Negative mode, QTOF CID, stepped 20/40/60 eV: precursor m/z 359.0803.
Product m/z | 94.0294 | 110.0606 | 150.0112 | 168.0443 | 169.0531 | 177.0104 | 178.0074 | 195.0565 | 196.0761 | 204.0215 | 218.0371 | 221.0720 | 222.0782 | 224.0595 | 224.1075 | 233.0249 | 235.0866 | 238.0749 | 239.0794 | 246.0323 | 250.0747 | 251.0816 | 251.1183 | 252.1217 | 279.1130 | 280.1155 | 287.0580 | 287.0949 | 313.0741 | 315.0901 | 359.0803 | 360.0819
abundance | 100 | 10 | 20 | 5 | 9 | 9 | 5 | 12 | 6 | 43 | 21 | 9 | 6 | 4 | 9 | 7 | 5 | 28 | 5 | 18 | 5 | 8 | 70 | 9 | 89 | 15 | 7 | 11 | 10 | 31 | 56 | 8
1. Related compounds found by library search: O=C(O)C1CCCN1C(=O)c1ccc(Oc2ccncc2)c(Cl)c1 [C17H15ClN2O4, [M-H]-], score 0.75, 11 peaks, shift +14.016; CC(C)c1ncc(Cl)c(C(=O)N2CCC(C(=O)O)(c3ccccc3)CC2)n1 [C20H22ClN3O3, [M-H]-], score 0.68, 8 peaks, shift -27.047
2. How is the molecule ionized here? [M-H]-
3. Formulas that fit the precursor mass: C18H17ClN2O4 (-0.3 ppm), C10H19Cl2FN6O3 (-1.1 ppm), C11H19ClF6N2S (+3.9 ppm), C16H22ClO5P (-4.9 ppm), C18H16O8 (+8.5 ppm); 127 CHNOPSFCl formulas within 10 ppm
4. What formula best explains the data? C18H17ClN2O4
5. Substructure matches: carboxylic acid, amide, benzene ring, pyridine, aryl chloride
6. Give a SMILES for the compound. CC(C(=O)O)N(C(=O)c1ccc(Oc2ccncc2)c(Cl)c1)C1CC1
